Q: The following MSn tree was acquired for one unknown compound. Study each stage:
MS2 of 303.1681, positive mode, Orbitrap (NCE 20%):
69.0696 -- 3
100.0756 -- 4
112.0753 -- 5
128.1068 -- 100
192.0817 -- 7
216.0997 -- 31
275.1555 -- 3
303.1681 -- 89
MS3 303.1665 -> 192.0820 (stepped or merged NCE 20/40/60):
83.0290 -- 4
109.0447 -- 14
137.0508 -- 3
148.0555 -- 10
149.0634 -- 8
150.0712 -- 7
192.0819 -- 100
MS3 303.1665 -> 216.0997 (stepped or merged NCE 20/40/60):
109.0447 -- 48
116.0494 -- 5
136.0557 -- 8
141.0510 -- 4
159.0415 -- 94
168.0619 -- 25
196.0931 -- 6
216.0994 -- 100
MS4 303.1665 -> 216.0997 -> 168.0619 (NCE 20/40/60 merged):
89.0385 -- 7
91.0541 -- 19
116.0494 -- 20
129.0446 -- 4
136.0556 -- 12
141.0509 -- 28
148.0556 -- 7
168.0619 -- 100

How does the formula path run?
C15H22F3N2O+ -(C4H9NO)-> C11H13F3N+ -(C2H5F)-> C9H8F2N+
- Ion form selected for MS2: [M+H]+
- Which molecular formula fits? C15H21F3N2O
- What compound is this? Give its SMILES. c1(CNCCCN2CCOCC2)ccccc1C(F)(F)F
